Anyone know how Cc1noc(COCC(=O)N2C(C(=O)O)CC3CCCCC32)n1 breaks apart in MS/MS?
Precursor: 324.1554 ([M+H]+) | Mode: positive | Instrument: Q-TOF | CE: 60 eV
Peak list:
small, below 5% | 105.0705 [C8H9+]	115.0504 [C4H7N2O2+]	69.0451 [C3H5N2+]	108.0815 [C7H10N+]	74.0246 [C2H4NO2+]	77.0385 [C6H5+]
medium, 5-30% | 124.1129 [C8H14N+]	81.0711 [C6H9+]	127.0511 [C5H7N2O2+]	79.0549 [C6H7+]	91.0549 [C7H7+]	136.1129 [C9H14N+]	107.0863 [C8H11+]
large, above 30% of base peak | 97.0406 [C4H5N2O+]
